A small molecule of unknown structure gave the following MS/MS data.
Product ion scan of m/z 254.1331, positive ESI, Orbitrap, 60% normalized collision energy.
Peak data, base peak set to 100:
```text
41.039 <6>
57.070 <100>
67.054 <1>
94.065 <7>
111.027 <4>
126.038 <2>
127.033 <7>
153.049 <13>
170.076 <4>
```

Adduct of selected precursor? [M+H]+. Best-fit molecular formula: C12H19N3OS. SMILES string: N(C(=O)C(C)(C)C)c1nc2c(s1)CC(N)CC2. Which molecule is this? N-[(6S)-6-amino-4,5,6,7-tetrahydro-1,3-benzothiazol-2-yl]-2,2-dimethylpropanamide.
